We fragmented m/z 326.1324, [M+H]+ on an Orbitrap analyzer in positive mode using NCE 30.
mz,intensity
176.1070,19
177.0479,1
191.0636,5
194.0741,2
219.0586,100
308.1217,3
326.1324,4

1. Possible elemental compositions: C18H19N3OS (+0.7 ppm), C17H21ClFNO2 (+2.0 ppm), C9H19F4N3O5 (-3.0 ppm), C13H19F4N3S (+4.7 ppm); 24 CHNOPSFCl formulas within 5 ppm
2. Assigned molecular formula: C18H19N3OS
3. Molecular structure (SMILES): CCn1c(SCC(=O)Nc2ccc(C)cc2)nc2ccccc21
